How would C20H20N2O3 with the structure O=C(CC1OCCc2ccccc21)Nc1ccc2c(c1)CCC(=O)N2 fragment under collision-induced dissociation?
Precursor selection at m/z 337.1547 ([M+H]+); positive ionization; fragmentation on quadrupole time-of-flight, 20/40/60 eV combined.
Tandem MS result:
> 30 %: 133.0657 [C9H9O+]
5–30 %: 105.0706 [C8H9+],136.0513,163.0872 [C9H11N2O+],337.1544 [C20H21N2O3+],190.0612,103.0548 [C8H7+],115.0547 [C9H7+]
